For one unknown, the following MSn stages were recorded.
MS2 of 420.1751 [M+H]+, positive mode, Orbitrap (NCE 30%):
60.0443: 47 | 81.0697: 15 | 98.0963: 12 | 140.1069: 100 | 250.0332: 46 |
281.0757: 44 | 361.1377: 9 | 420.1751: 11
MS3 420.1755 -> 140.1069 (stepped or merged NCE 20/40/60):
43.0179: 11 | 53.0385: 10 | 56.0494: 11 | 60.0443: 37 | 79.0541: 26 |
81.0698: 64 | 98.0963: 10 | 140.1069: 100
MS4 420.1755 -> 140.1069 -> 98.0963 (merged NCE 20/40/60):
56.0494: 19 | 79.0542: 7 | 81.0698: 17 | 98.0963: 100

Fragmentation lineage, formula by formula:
C21H27FN3O3S+ -(C13H13FN2O2S)-> C8H14NO+ -(C2H2O)-> C6H12N+
FORMULA: C21H26FN3O3S
SMILES: COc1ccc(-c2nc(C)c(C(=O)N(C)C3CCC(NC(C)=O)CC3)s2)c(F)c1
